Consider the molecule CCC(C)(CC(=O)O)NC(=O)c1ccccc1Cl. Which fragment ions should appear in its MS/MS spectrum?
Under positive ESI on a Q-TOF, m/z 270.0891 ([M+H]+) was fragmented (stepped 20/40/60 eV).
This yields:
ABUNDANT (over 30%): 97.0655 / 111.0005 / 138.9957 / 156.0218 | LESS ABUNDANT (5 to 30%): 75.0230
CCS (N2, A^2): 155.3
